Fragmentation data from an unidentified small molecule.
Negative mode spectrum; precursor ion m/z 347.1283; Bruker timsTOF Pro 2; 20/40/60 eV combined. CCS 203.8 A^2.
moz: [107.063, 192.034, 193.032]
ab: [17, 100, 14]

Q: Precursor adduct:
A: [M-H]-
Q: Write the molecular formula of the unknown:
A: C17H21ClN4O2
Q: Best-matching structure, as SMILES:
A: COC(C)(CNC(=O)Nc1ccn(-c2ccc(Cl)cc2)n1)C1CC1
